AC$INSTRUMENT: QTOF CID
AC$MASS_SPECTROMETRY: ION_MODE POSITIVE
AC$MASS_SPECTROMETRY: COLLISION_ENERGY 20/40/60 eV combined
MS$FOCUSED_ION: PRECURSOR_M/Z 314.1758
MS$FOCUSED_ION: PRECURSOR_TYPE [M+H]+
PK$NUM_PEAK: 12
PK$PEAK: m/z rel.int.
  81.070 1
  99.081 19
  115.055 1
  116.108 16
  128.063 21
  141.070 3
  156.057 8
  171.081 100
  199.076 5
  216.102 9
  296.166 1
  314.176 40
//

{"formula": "C19H23NO3", "smiles": "O(C)c1ccc2cccc(CC(=O)NC3(C)CCCOC3)c2c1"}
